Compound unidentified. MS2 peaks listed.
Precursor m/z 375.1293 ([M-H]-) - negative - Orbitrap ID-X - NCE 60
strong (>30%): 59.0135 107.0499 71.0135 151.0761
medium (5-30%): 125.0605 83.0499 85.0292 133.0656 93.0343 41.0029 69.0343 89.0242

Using [M-H]-, the arithmetic 375.1293 + 1.0073 gives 376.1366 Da for M.
5 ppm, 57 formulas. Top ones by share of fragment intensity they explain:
C16H24O10 -1.0 ppm, 100%
C11H21N8O5P -1.8 ppm, 100%
C15H19F3N4O4 +2.0 ppm, 100%
C13H16N10O4 +2.6 ppm, 100%
Coverage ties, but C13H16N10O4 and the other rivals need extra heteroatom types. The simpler C16H24O10 is right (-1.0 ppm; RDBE 5).
Interpretation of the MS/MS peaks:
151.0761 C9H11O2-, loss of C7H12O8
125.0605 C7H9O2-, loss of C9H14O8
107.0499 C7H7O-, loss of C9H16O9
85.0292 C4H5O2-, loss of C12H18O8
83.0499 C5H7O-, loss of C11H16O9
71.0135 C3H3O2-, loss of C13H20O8
59.0135 C2H3O2-, loss of C14H20O8; acetate or sugar cross-ring ion
This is Mussaenosidic acid (C16H24O10): CC1(O)CCC2C(C(=O)O)=COC(OC3OC(CO)C(O)C(O)C3O)C21
Some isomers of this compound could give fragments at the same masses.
